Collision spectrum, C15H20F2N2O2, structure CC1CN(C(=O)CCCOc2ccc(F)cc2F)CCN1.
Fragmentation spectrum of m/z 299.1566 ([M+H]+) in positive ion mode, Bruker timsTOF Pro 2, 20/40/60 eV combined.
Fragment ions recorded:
+++, > 30 %: 101.108 [C5H13N2+], 169.134 [C9H17N2O+], 299.157 [C15H21F2N2O2+]
++, 5–30 %: 84.081 [C5H10N+], 99.092 [C5H11N2+], 143.031 [C7H5F2O+], 157.047 [C8H7F2O+], 199.057 [C10H9F2O2+], 242.099 [C12H14F2NO2+]
+, ≤ 5 %: 101.020 [C5H3F2+], 113.020 [C6H3F2+], 115.036 [C6H5F2+], 129.015 [C6H3F2O+], 256.115 [C13H16F2NO2+], 282.131 [C15H18F2NO2+]
